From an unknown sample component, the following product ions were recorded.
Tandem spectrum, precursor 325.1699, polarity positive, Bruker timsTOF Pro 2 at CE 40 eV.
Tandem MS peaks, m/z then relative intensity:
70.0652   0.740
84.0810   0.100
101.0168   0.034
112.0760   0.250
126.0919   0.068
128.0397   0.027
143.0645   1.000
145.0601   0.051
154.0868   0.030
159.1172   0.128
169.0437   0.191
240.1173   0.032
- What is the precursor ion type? [M+H]+
- Anyone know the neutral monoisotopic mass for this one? 324.1620
- Precursor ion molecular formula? C15H25N4O2S+
- What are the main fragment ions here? 169.0437 C7H9N2OS+, 143.0645 C6H11N2S+, 112.0760 C6H10NO+, 84.0810 C5H10N+, 70.0652 C4H8N+
- Which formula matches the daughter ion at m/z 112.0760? C6H10NO+
- The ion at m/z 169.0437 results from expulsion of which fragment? C8H16N2O
- Which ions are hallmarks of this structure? 70.0652 = pyrrolinium (proline/pyrrolidine immonium)
- Provide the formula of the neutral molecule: C15H24N4O2S
- How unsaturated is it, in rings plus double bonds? 6
- Substructures: amide, urea, pyrrolidine, thiazole
- Structure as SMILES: CC(C)NC(=O)N1CCCC1C(=O)Nc1ncc(C(C)C)s1
